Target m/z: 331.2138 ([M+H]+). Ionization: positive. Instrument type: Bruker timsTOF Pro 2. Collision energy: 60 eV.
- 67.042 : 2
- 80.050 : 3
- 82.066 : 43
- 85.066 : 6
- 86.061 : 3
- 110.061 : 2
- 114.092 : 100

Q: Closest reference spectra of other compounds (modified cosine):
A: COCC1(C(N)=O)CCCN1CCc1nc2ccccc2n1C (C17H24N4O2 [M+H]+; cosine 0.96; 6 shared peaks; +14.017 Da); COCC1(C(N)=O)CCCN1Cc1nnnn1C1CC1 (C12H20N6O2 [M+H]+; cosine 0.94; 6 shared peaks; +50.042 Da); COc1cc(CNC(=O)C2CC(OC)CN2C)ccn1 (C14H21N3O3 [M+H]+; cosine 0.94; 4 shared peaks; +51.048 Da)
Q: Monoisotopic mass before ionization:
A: 330.2056
Q: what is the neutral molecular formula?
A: C18H26N4O2
Q: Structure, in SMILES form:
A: CNC(=O)C1(COC)CCCN1CCc1nc2ccccc2n1C
